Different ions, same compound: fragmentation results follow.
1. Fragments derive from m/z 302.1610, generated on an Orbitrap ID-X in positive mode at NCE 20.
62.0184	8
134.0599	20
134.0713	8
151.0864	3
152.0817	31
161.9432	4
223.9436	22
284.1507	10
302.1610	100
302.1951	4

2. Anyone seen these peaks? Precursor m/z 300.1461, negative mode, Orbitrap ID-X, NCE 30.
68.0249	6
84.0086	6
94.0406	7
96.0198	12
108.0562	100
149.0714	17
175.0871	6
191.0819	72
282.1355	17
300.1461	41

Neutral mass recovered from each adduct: 301.1537 from 302.1610 as [M+H]+, 301.1534 from 300.1461 as [M-H]-.
1. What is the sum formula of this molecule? C15H19N5O2
2. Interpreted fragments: from the [M+H]+ precursor, 284.1507 C15H18N5O+, 152.0817 C7H10N3O+, 134.0713 C7H8N3+, 134.0599 C8H8NO+
3. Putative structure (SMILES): CCc1cnccc1C(=O)NCC1CCC(c2ncn[nH]2)O1
